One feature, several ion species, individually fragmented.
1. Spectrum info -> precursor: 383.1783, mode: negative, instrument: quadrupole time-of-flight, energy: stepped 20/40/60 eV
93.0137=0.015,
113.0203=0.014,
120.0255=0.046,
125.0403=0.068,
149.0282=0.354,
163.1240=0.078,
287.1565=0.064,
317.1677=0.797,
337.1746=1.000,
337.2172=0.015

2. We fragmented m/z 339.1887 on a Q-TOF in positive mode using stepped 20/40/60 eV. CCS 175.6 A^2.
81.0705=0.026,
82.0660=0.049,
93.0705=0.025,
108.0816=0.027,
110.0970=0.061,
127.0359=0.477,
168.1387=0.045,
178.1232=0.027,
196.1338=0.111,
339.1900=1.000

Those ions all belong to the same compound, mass 338.1801 from 383.1783 as [M+HCOO]-, 338.1814 from 339.1887 as [M+H]+.
Question: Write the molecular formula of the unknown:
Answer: C18H24F2N2O2
Question: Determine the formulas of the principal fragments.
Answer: from the [M+HCOO]- precursor, 337.1746 C18H23F2N2O2-; 287.1565 C17H20FN2O-; 163.1240 C10H15N2-; 149.0282 C8H4FNO-; 120.0255 C7H3FN-
Question: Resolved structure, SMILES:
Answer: O=C(NCc1ccc(F)cc1F)C1CCOC1CC1CCNCC1
